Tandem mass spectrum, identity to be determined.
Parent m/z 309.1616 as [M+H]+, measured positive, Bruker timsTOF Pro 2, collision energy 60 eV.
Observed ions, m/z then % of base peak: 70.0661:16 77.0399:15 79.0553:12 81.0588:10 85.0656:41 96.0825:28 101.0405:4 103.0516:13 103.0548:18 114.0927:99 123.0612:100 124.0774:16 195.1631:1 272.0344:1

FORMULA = C16H21FN2O3
GROUPS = amide; lactam; alcohol; benzene ring; aryl fluoride
NAME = N-[(4-fluoro-3-methylphenyl)methyl]-2-(3-hydroxy-2-oxoazepan-1-yl)acetamide
SMILES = Cc1cc(CNC(=O)CN2CCCCC(O)C2=O)ccc1F
